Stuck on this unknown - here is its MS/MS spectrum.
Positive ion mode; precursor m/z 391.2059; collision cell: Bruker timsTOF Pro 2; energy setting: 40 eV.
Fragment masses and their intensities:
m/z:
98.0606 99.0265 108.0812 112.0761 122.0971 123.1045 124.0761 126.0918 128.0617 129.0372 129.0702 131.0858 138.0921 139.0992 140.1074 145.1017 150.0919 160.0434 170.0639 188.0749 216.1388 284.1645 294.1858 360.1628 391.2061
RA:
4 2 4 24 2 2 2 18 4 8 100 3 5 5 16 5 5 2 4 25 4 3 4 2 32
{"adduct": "[M+H]+", "formula": "C21H30N2O3S", "smiles": "C1CC2(CCS1(=O)=NC)CN(C(=O)CC1CCc3ccccc3C1)CCO2"}
